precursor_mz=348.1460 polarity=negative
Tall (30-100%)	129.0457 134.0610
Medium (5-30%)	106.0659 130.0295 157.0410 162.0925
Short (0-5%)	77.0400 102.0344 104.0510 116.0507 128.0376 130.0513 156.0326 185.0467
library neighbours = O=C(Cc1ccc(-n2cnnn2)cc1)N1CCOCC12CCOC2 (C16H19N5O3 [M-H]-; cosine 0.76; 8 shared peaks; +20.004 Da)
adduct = [M-H]-
formula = C19H19N5O2
fragments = 162.0925 C10H12NO-; 134.0610 C8H8NO-; 106.0659 C7H8N-
name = N-(oxolan-3-yl)-N-phenyl-2-[4-(1H-1,2,3,4-tetrazol-1-yl)phenyl]acetamide
smiles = O=C(Cc1ccc(-n2cnnn2)cc1)N(c1ccccc1)C1CCOC1
instrument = Bruker timsTOF Pro 2
collision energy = 40 eV
ccs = 190.3
